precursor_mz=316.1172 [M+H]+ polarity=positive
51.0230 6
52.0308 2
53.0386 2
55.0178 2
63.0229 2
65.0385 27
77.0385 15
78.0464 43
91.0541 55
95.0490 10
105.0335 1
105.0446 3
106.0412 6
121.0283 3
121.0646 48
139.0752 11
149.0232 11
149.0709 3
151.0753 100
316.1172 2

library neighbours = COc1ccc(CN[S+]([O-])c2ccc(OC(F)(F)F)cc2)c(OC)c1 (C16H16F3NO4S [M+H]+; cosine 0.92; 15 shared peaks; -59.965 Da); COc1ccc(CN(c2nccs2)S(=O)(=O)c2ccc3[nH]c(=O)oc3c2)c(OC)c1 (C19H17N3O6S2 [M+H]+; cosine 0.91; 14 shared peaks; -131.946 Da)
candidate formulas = C15H19F2NO2S (-1.7 ppm), C17H17NO5 (-2.4 ppm), C10H22FN3O3S2 (+4.0 ppm); 21 CHNOPSFCl formulas within 5 ppm
formula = C17H17NO5
fragments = 151.0753 C9H11O2+, 149.0232 C8H5O3+, 139.0752 C8H11O2+, 121.0646 C8H9O+, 91.0541 C7H7+, 78.0464 C6H6+, 77.0385 C6H5+, 65.0385 C5H5+
diagnostic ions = 121.0646 = methoxybenzyl, 91.0541 = benzyl/tropylium, 77.0385 = phenyl
smiles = COc1ccc(CNC(=O)c2ccc3c(c2)OCO3)c(OC)c1
instrument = Orbitrap ID-X, MSn scans merged into one pseudo-MS2
collision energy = merged NCE 15/20/40/60
